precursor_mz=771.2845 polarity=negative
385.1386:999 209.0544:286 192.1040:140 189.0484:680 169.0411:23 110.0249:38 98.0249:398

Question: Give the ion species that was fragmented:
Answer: [2M-H]-
Question: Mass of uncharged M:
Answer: 386.1453
Question: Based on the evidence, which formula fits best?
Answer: C18H21F3N2O4
Question: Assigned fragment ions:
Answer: 385.1386 C18H20F3N2O4-, 209.0544 C7H8F3N2O2-, 189.0484 C7H7F2N2O2-, 110.0249 C5H4NO2-, 98.0249 C4H4NO2-
Question: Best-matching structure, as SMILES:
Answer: Cc1cccc(CC(CNC(=O)C2CC(=O)N(CC(F)(F)F)C2)C(=O)O)c1
Question: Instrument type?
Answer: Bruker timsTOF Pro 2
Question: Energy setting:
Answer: 60 eV
Question: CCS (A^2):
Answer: 268.6
